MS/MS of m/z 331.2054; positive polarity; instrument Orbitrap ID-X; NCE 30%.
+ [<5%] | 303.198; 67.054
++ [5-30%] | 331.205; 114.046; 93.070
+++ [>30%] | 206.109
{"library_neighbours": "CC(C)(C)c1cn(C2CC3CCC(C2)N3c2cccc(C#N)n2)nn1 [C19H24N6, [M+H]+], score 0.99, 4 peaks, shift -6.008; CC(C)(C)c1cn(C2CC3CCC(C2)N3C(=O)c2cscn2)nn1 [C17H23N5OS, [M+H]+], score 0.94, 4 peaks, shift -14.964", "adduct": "[M+H]+", "formula": "C17H23FN6", "groups": "piperidine, pyrrolidine, pyrimidine, aryl fluoride", "smiles": "CC(C)(C)c1cn(C2CC3CCC(C2)N3c2ncncc2F)nn1"}
